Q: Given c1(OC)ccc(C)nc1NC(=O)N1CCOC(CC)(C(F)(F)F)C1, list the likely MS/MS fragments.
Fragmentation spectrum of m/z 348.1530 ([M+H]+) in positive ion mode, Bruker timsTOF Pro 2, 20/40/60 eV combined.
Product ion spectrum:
ABUNDANT: 92.050 165.067 348.154 [C15H21F3N3O3+]
LESS ABUNDANT: 150.043 184.095 [C7H13F3NO+]
LOW ABUNDANCE: 70.029 [C3H4NO+] 122.048 122.061
